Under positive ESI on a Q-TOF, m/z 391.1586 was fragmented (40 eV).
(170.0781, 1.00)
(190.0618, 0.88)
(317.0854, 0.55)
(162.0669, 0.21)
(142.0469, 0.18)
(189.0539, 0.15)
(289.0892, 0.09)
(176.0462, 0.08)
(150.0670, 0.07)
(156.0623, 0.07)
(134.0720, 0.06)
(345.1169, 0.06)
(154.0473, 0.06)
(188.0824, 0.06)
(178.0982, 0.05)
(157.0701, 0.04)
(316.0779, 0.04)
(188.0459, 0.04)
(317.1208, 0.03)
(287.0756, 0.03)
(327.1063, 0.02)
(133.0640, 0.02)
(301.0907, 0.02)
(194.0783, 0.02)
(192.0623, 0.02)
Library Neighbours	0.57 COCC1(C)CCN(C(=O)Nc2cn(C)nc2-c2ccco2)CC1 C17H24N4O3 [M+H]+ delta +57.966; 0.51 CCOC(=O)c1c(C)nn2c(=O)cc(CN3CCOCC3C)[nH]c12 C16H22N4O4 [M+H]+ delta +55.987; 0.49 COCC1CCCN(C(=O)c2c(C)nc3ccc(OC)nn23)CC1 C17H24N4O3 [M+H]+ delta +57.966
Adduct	[M+H]+
Neutral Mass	390.1503
Formula	C19H20F2N4O3
Fragments	317.0854 C15H11F2N4O2+, 170.0781 C9H10F2N+, 142.0469 C7H6F2N+
Groups	ester; aniline nitrogen; benzene ring; pyrazole; pyrimidine; aryl fluoride
Smiles	[nH]1c(CN(CC)c2ccc(F)c(F)c2)cc(=O)n2nc(C)c(C(=O)OCC)c12
